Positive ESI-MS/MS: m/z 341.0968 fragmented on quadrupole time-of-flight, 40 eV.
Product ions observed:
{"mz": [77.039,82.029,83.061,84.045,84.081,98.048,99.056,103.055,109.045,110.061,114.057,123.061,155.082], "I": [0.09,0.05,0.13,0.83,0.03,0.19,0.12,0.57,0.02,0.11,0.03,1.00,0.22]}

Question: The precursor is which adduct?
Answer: [M+H]+
Question: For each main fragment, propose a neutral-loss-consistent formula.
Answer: 123.061 C8H8F+, 99.056 C4H7N2O+, 98.048 C4H6N2O+, 84.045 C4H6NO+, 83.061 C4H7N2+
Question: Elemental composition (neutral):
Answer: C15H17FN2O4S
Question: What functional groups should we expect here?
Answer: amide; benzene ring; aryl fluoride
Question: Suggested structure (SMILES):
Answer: Cc1cc(NC(=O)C(C)S(=O)(=O)C(C)c2ccccc2F)on1
